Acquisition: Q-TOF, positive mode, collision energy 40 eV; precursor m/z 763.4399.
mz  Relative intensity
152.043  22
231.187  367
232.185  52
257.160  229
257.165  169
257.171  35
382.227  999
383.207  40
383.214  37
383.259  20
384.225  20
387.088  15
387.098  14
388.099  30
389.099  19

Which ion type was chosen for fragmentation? [2M+H]+. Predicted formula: C21H27N5O2. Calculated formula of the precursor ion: C42H55N10O4+. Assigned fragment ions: 257.165 C16H21N2O+, 231.187 C15H23N2+. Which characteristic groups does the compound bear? methoxy, tertiary amine, urea, benzene ring, piperidine, pyrrolidine, pyrimidine. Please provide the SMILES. COc1nccc(NC(=O)N2CCC3(CCN(Cc4ccccc4)CC3)C2)n1.
